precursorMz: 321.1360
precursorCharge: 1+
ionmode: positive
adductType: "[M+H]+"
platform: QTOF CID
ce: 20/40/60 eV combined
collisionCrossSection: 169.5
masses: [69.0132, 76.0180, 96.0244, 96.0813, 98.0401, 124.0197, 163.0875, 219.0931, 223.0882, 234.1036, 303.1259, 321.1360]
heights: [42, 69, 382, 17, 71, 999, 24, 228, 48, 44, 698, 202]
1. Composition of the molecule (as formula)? C15H17FN4O3
2. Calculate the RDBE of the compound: 9
3. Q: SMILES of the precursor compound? Cc1noc(CC2(O)CCCN(C(=O)c3ccncc3F)C2)n1
